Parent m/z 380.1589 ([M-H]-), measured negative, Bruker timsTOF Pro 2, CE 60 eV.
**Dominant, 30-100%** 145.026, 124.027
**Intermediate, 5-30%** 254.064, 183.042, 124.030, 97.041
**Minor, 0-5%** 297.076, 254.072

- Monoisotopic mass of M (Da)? 381.1664
- What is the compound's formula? C19H22F3N3O2
- Can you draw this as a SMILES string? Cn1nc(C(=O)NC(c2cccc(C(F)(F)F)c2)C2CCCCC2)cc1O
